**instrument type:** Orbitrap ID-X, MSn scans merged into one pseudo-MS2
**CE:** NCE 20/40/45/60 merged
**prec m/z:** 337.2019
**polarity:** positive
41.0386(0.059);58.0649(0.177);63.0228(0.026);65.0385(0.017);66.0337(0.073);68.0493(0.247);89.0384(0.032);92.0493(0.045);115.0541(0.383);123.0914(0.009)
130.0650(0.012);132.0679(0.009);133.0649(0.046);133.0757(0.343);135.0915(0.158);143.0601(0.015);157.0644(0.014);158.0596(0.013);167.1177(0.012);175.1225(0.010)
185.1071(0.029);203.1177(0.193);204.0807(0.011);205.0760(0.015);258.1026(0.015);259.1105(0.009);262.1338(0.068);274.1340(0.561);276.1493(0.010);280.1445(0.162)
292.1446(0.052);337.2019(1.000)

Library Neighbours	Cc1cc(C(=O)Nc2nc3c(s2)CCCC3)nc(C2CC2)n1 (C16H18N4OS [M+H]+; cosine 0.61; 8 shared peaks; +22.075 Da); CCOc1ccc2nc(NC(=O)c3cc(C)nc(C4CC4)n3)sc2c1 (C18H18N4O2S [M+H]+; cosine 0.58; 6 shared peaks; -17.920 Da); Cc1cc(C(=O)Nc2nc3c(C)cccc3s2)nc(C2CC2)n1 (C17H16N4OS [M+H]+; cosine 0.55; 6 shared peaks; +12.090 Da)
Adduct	[M+H]+
Formula	C20H24N4O
Fragments	274.1340 C18H16N3+; 133.0757 C8H9N2+; 115.0541 C9H7+
Smiles	c12cccc(NC(=O)c3cc(C)nc(C4CC4)n3)c1CCN(CC)C2
